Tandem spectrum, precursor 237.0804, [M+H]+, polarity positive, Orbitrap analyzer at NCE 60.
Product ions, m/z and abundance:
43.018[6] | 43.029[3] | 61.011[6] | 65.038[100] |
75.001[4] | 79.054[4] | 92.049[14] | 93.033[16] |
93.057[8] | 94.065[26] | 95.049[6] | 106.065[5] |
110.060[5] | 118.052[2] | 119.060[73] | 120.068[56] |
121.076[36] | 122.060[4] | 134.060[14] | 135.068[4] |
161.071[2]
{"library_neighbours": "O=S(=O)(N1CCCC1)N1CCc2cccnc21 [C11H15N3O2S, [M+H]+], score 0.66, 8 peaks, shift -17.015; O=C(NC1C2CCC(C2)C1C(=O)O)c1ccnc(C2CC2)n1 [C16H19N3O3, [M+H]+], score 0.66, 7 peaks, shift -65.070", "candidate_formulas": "C10H12N4OS (-0.2 ppm), C9H14ClFN2O2 (+1.4 ppm), C11H18Cl2O (-1.5 ppm), C8H14FN2O3P (+2.2 ppm), C7H10F2N4O3 (+4.3 ppm); 6 CHNOPSFCl formulas within 5 ppm", "formula": "C10H12N4OS", "fragments": "134.060 C8H8NO+, 121.076 C7H9N2+, 120.068 C7H8N2+, 119.060 C7H7N2+, 94.065 C6H8N+", "class": "Benzenoids > Benzene and substituted derivatives > Anilides", "smiles": "c1cc(C=NNC(N)=S)ccc1NC(C)=O", "name": "Thiacetazone"}
